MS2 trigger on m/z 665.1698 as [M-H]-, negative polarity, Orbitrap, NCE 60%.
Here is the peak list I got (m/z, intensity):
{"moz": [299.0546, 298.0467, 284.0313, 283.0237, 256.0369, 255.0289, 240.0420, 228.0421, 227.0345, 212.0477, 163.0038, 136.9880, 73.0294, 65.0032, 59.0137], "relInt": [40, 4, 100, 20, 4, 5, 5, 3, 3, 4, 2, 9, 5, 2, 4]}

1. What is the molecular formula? C30H34O17
2. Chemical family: Flavonoid glycosides
3. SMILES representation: COc1ccc(-c2cc(=O)c3c(O)cc(OC4OC(CO)C(O)C(O)C4OC4OC(COC(C)=O)C(O)C(O)C4O)c(O)c3o2)cc1
4. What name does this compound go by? 7-[2-O-(6-O-Acetyl-beta-D-allopyranosyl)-beta-D-glucopyranosyloxy]-5,8-dihydroxy-4'-methoxyflavone
5. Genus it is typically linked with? Sideritis
